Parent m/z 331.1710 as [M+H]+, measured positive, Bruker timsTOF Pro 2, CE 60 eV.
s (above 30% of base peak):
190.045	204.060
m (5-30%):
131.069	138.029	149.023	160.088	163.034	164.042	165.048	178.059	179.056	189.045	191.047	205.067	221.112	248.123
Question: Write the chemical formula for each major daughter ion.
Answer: 248.123 C13H18N3S+, 204.060 C10H10N3S+, 190.045 C9H8N3S+, 164.042 C8H8N2S+, 163.034 C8H7N2S+
Question: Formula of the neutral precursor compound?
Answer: C16H22N6S
Question: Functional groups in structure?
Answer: aniline nitrogen, thiophene, pyrimidine
Question: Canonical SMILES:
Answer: Cc1nc(NC(C)c2nncn2C)c2c(CC(C)C)csc2n1
